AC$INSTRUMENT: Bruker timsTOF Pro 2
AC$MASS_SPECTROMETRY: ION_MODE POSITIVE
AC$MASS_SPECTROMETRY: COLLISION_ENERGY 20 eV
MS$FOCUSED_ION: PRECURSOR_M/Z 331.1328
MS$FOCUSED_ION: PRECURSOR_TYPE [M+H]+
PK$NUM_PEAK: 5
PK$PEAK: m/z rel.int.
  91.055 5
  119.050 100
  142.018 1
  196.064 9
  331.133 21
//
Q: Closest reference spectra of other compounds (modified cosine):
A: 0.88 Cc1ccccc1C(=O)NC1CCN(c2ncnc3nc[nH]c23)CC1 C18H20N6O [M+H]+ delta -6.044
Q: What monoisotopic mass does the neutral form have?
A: 330.1247
Q: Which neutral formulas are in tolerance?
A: C17H19ClN4O (+2.4 ppm), C12H24F2N2O2S2 (+2.4 ppm), C16H19N4O2P (+2.9 ppm), C12H24FO7P (+3.5 ppm), C16H20F2O5 (-7.1 ppm); 64 CHNOPSFCl formulas within 10 ppm
Q: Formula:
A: C17H19ClN4O
Q: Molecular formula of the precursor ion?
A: C17H20ClN4O+
Q: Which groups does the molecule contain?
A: amide, benzene ring, piperidine, pyrimidine, aryl chloride
Q: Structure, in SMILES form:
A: N(C(=O)c1ccccc1C)C1CCN(c2ncc(Cl)cn2)CC1
Q: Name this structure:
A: N-[1-(5-chloropyrimidin-2-yl)piperidin-4-yl]-2-methylbenzamide
